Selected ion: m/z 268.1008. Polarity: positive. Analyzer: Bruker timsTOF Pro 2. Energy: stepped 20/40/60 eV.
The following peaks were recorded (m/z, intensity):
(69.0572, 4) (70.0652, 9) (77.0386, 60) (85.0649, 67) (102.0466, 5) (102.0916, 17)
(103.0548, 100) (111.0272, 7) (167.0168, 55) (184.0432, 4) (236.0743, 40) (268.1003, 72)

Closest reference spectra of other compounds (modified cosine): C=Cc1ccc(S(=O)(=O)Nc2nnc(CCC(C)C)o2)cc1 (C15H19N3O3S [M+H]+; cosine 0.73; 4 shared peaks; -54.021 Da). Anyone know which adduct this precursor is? [M+H]+. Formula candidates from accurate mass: C13H15ClFN3 (-1.2 ppm), C13H17NO3S (+2.3 ppm), C7H18N5O2PS (+6.1 ppm), C11H14FN5S (-7.0 ppm); 16 CHNOPSFCl formulas within 10 ppm. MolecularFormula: C13H17NO3S. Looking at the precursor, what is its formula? C13H18NO3S+. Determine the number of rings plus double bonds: 6. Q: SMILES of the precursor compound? COC1CC(NC2CS(=O)(=O)c3ccccc32)C1. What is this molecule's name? 3-[(3-methoxycyclobutyl)amino]-2,3-dihydro-1lambda6-benzothiophene-1,1-dione.
